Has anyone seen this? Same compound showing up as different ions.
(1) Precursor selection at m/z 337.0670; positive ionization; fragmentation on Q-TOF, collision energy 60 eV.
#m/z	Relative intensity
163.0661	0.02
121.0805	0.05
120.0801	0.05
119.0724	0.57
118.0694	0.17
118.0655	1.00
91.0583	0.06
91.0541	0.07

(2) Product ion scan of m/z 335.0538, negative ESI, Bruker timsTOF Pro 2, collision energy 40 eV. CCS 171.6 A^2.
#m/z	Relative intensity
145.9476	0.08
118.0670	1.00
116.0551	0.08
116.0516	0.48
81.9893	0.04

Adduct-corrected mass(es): 336.0597 from 337.0670 as [M+H]+, 336.0611 from 335.0538 as [M-H]-.
Chemical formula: C15H16N2O3S2. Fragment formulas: from the [M+H]+ precursor, 120.0801 C8H10N+; 118.0655 C8H8N+; 91.0541 C7H7+. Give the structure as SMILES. CC(=O)NCc1ccc(S(=O)(=O)N2CCc3ccccc32)s1.
